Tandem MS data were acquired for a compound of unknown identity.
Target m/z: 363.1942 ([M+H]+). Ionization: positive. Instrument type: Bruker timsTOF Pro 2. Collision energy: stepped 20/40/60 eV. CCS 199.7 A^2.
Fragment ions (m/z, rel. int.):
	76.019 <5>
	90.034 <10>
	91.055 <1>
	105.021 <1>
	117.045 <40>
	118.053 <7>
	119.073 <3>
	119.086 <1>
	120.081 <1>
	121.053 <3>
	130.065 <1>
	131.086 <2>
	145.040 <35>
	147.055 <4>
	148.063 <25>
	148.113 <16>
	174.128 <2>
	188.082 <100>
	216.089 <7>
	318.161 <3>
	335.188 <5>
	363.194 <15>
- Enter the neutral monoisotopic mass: 362.1855
- Which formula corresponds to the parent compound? C20H22N6O
- RDBE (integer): 13
- What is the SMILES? c1cnnn1-c1cncc(C(=O)N2CCNCC2c2ccc(CC)cc2)c1
